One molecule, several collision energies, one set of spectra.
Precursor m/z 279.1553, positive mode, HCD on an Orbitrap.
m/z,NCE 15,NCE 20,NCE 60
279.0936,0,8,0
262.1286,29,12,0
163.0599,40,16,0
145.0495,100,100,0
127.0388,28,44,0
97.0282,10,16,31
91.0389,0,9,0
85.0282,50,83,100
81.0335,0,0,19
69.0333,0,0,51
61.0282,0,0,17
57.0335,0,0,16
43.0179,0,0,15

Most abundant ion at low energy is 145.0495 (C6H9O4+); at high energy it is 85.0282 (C4H5O2+).
Q: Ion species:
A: [M+NH4]+
Q: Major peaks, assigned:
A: 262.1286 C11H20NO6+, 163.0599 C6H11O5+, 145.0495 C6H9O4+, 127.0388 C6H7O3+, 97.0282 C5H5O2+, 85.0282 C4H5O2+, 81.0335 C5H5O+, 69.0333 C4H5O+
Q: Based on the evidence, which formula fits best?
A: C11H19NO6
Q: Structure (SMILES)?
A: O(C(C)C(C)C#N)C1OC(CO)C(O)C(O)C1O
